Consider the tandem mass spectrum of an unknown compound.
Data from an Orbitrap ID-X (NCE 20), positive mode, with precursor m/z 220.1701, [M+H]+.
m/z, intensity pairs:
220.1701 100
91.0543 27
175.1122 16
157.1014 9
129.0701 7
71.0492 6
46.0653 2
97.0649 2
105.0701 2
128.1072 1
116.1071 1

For [M+H]+ the neutral molecule weighs 220.1701 - 1.0073 = 219.1628.
Within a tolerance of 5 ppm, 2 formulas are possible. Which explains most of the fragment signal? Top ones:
C14H21NO +2.3 ppm, 78%
C11H22FNO2 -2.9 ppm, 14%
Result: C14H21NO explains the most MS/MS signal at +2.3 ppm, RDBE 5.
So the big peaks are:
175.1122 C12H15O+, loss of dimethylamine or ethylamine (C2H7N)
157.1014 C12H13+, loss of C2H9NO
129.0701 C10H9+, loss of C4H13NO
91.0543 C7H7+, loss of C7H15NO; benzyl/tropylium
71.0492 C4H7O+, loss of C10H15N
Q: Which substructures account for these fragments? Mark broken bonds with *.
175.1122 *C(Cc1ccccc1)C1CCCO1
91.0543 *Cc1ccccc1
71.0492 *C1CCCO1
These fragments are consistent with Zylofuramine, C14H21NO (CCNC(Cc1ccccc1)C1CCCO1).
